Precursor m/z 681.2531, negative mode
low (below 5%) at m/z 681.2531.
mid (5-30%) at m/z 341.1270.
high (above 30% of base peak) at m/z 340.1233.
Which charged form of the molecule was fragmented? [2M-H]-
Top-ranked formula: C16H23NO5S
What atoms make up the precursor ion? C32H45N2O10S2-
Instrument: Bruker timsTOF Pro 2
Collision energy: 20 eV
CCS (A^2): 241.1
